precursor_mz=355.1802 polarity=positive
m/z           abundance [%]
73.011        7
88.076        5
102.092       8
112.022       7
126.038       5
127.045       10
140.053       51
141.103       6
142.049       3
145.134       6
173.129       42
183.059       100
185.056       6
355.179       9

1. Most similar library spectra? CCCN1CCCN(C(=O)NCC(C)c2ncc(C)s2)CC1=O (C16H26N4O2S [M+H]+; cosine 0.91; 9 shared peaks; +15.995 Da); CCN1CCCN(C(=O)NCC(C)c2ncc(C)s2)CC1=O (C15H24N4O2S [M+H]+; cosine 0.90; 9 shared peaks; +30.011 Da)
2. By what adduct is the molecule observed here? [M+H]+
3. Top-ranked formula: C16H26N4O3S
4. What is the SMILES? COCCN1CCCN(C(=O)NCC(C)c2ncc(C)s2)CC1=O
5. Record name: 4-(2-methoxyethyl)-N-[2-(5-methyl-1,3-thiazol-2-yl)propyl]-3-oxo-1,4-diazepane-1-carboxamide
6. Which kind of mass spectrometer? Bruker timsTOF Pro 2
7. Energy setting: stepped 20/40/60 eV
8. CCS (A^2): 179.6
